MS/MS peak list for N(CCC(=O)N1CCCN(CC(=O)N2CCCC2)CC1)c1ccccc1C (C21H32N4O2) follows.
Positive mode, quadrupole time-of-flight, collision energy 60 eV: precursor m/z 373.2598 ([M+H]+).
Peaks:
DOMINANT:
112.0761 / 113.1077 / 115.1234 / 120.0813 / 160.0764
INTERMEDIATE:
70.0652 / 72.0810 / 84.0809 / 87.0920 / 91.0545 / 100.0758 / 124.0758
CCS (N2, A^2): 188.8
